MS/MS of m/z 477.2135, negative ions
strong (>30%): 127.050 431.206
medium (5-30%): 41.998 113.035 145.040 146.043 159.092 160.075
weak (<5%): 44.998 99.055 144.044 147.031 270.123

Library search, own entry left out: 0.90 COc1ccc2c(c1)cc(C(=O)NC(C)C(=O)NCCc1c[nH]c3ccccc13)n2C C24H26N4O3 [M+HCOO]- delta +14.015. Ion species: [M+HCOO]-. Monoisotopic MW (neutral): 432.2161. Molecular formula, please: C25H28N4O3. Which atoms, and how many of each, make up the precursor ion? C26H29N4O5-. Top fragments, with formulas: 431.206 C25H27N4O3-; 159.092 C10H11N2-; 127.050 C5H7N2O2-; 41.998 CNO-. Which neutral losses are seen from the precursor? CH2O2 (formic acid from the adduct) to 431.206. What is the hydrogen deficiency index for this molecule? 14. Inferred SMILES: CCC(NC(=O)c1cc2cc(OC)ccc2n1C)C(=O)NCCc1c[nH]c2ccccc12. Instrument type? Orbitrap ID-X. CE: merged NCE 15/20/60.
